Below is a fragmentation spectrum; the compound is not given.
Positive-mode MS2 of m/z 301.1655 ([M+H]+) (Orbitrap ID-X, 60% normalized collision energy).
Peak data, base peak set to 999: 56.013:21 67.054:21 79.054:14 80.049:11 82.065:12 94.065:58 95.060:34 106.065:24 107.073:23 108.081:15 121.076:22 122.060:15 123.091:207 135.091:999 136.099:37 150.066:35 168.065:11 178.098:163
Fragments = 178.098 C9H12N3O+, 150.066 C7H8N3O+, 136.099 C8H12N2+, 135.091 C8H11N2+, 123.091 C7H11N2+, 95.060 C5H7N2+, 94.065 C6H8N+
Formula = C16H20N4O2
Rdbe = 9
Smiles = Cn1nc2c(c1CNC(=O)c1noc3c1CCCC3)CCC2
